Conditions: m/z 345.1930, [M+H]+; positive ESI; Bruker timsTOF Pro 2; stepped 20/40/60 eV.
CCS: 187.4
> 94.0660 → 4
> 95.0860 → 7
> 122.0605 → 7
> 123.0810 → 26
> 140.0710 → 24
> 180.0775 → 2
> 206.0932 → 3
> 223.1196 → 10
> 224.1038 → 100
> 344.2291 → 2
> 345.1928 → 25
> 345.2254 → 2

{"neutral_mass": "344.1848", "formula": "C18H24N4O3", "groups": "amide, lactam", "smiles": "C1(c2nc(C)no2)CC(=O)N(C2CN(C(=O)C=C3CCCCC3)C2)C1"}
